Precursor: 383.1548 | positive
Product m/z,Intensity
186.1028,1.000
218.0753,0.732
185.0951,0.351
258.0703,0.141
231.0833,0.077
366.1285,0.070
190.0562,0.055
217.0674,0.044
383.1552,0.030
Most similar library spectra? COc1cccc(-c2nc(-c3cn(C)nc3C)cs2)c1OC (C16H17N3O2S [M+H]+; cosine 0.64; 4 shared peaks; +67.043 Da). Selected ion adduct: [M+H]+. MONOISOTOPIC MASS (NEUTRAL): 382.1463. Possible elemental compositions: C11H23ClN8O5 (-1.2 ppm), C21H28Cl2O2 (+2.3 ppm), C14H21F3N4O5 (+2.9 ppm), C20H22N4O2S (+3.1 ppm), C17H26ClF3N2S (+4.7 ppm); 54 CHNOPSFCl formulas within 5 ppm. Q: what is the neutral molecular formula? C20H22N4O2S. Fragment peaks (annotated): 366.1285 C20H20N3O2S+; 258.0703 C13H12N3OS+; 218.0753 C11H12N3S+; 186.1028 C11H12N3+. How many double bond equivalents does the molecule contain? 12. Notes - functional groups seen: amide; thioether; benzene ring. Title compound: A2ti-1. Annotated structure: CCc1ccccc1-n1c(COc2ccccc2C)nnc1SCC(N)=O. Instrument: Orbitrap ID-X. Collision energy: 30% (normalized).
